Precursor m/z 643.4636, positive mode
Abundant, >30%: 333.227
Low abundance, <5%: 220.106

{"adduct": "[2M+Na]+", "formula": "C16H30N4O2", "precursor_ion": "C32H60N8NaO4+", "smiles": "CN1CCN(C(=O)CCNC(=O)N2CCCC(C)(C)C2)CC1", "name": "3,3-dimethyl-N-[3-(4-methylpiperazin-1-yl)-3-oxopropyl]piperidine-1-carboxamide", "instrument": "Bruker timsTOF Pro 2", "collision_energy": "40 eV", "ccs": "260.8"}
